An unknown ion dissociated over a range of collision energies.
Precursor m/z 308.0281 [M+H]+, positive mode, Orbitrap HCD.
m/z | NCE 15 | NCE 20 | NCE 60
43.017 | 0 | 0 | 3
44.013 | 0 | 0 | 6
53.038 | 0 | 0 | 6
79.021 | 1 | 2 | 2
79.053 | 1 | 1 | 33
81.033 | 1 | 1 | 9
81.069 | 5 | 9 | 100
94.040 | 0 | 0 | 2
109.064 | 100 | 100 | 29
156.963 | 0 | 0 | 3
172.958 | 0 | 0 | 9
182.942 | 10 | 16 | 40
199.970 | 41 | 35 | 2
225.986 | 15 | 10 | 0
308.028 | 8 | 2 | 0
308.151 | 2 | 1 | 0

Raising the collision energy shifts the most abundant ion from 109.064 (C7H9O+) to 81.069 (C6H9+).
Molecular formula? C14H14BrNO2. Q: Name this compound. 3-bromo-N-[1-(furan-3-yl)propan-2-yl]benzamide. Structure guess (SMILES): Brc1cccc(C(=O)NC(C)Cc2ccoc2)c1.
